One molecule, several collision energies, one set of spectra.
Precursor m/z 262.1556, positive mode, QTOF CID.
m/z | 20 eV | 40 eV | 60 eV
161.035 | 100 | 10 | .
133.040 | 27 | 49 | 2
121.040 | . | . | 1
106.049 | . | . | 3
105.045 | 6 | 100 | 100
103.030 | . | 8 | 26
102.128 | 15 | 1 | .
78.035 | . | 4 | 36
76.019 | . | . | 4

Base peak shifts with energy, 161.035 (C8H5N2O2+) first, then 105.045 (C6H5N2+) at the top of the ramp.
1. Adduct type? [M+H]+
2. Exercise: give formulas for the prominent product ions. 161.035 C8H5N2O2+, 133.040 C7H5N2O+, 105.045 C6H5N2+, 103.030 C6H3N2+, 102.128 C6H16N+, 78.035 C5H4N+
3. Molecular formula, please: C14H19N3O2
4. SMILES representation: CC(C)N(C(=O)Cn1cc(C#N)ccc1=O)C(C)C
